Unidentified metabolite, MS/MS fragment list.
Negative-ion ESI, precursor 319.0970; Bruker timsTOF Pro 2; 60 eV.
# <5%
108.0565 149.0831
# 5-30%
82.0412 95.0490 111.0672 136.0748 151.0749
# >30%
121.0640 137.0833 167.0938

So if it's [M-H]-, the molecule itself is 319.0970 + 1.0073 = 320.1043 Da.
Of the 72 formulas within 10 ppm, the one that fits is C15H17ClN4O2 (+0.9 ppm, RDBE 9).
Reading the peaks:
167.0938 C7H11N4O-, loss of C8H5ClO
137.0833 C6H9N4-, loss of C9H7ClO2
136.0748 C8H10NO-, loss of C7H6ClN3O
121.0640 C8H9O-, loss of C7H7ClN4O
111.0672 C4H7N4-, loss of C11H9ClO2
108.0565 C5H6N3-, loss of C10H10ClNO2
82.0412 C3H4N3-, loss of C12H12ClNO2
Substructure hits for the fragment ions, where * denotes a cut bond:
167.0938 *NCc1nnc(C2CCCO2)[nH]1
136.0748 *NC(=O)Cc1ccc(*)cc1
121.0640 *C(=O)Cc1ccc(*)cc1
82.0412 *Cc1nnc(*)[nH]1
It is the C15H17ClN4O2 compound drawn as O=C(Cc1ccc(Cl)cc1)NCc1nnc(C2CCCO2)[nH]1.
